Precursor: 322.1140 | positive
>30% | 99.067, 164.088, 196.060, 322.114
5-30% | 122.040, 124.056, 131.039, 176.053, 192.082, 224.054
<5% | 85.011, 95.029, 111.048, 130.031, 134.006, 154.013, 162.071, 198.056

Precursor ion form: [M+H]+. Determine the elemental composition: C14H16FN5OS. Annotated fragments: 224.054 C11H11FNOS+; 196.060 C10H11FNS+; 192.082 C11H11FNO+; 164.088 C10H11FN+; 99.067 C3H7N4+. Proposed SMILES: Cn1c(N)nnc1SC1CCCN(c2ccccc2F)C1=O. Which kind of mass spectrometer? Bruker timsTOF Pro 2. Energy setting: 20/40/60 eV combined. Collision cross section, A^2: 172.3.
